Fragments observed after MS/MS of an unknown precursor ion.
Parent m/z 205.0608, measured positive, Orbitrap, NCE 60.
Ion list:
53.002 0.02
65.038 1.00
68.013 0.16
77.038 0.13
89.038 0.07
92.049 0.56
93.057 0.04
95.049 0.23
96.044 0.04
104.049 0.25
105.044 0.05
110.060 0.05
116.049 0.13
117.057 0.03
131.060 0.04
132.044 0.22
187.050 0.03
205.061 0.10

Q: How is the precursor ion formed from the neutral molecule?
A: [M+H]+
Q: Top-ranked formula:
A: C10H8N2O3
Q: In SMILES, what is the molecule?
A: O=C(O)c1cc(=O)n(-c2ccccc2)[nH]1
Q: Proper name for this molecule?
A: 5-oxo-1-phenyl-2,5-dihydro-1H-pyrazole-3-carboxylic acid
